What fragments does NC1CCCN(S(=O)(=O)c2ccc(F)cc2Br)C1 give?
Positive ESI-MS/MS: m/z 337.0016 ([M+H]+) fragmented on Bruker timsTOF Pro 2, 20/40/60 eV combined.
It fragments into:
94.0214 : 0.124 C6H3F+; 172.9400 : 0.754 C6H3BrF+; 188.9352 : 0.262; 200.9464 : 0.231; 236.9019 : 0.484 C6H3BrFO2S+; 265.9284 : 0.231 C7H6BrFNO2S+; 319.9754 : 1.000 C11H12BrFNO2S+; 337.0020 : 0.249 C11H15BrFN2O2S+
CCS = 162.9
